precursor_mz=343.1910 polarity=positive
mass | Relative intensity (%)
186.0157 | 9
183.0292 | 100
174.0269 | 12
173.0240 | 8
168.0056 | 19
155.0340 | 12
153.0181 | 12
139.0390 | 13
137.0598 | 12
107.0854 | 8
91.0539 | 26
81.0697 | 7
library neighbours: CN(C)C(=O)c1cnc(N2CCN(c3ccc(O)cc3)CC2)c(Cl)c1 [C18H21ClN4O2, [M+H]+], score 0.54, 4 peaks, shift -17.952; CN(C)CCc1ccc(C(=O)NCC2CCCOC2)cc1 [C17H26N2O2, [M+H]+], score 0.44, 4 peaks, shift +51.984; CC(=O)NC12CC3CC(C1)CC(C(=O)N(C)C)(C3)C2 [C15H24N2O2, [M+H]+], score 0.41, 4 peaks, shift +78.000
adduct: [M+H]+
neutral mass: 342.1831
formula: C21H26O4
instrument: Orbitrap ID-X
collision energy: NCE 60%
